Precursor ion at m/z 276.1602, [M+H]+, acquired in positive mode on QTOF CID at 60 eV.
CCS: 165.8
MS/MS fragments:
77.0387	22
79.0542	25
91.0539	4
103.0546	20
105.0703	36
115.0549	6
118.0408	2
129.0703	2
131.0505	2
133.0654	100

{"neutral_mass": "275.1521", "precursor_ion": "C16H22NO3+", "fragments": "133.0654 C9H9O+; 105.0703 C8H9+; 103.0546 C8H7+; 79.0542 C6H7+; 77.0387 C6H5+", "diagnostic_ions": "91.0539 = benzyl/tropylium, 77.0387 = phenyl", "formula": "C16H21NO3", "rdbe": "7", "groups": "amide, benzene ring, morpholine", "smiles": "CC1(C)COCCN1C(=O)Cc1ccc2c(c1)CCO2"}
